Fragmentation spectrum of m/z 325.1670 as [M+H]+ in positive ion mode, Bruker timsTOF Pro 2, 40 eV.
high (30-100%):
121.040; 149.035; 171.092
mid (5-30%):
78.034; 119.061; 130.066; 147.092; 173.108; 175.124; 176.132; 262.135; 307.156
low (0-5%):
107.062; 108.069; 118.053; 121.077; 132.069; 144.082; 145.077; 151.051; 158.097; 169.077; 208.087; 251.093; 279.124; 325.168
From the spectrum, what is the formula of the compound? C18H20N4O2. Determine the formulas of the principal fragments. 176.132 C11H16N2+, 175.124 C11H15N2+, 173.108 C11H13N2+, 171.092 C11H11N2+, 149.035 C7H5N2O2+, 147.092 C9H11N2+, 121.040 C6H5N2O+, 119.061 C7H7N2+. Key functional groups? amide; aniline nitrogen; benzene ring; pyridine; piperidine. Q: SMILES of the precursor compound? NC(=O)c1ccc(C(=O)Nc2ccccc2N2CCCCC2)cn1.
